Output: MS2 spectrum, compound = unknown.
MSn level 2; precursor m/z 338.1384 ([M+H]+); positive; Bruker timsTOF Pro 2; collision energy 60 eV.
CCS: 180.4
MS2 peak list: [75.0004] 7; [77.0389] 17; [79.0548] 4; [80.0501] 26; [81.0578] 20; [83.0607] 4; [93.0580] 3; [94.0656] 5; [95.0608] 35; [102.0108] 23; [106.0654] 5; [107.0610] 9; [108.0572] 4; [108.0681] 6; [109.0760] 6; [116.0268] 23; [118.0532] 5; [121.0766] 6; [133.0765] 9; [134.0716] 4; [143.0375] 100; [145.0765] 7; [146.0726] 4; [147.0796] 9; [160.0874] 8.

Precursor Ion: C15H21ClN5O2+
Formula: C15H20ClN5O2
Rdbe: 8
Groups: amide, pyrazole, aryl chloride
Smiles: Cc1nn(CC(=O)NC2CCOC2c2ccnn2C)c(C)c1Cl
Name: 2-(4-chloro-3,5-dimethyl-1H-pyrazol-1-yl)-N-[(2S,3S)-2-(1-methyl-1H-pyrazol-5-yl)oxolan-3-yl]acetamide
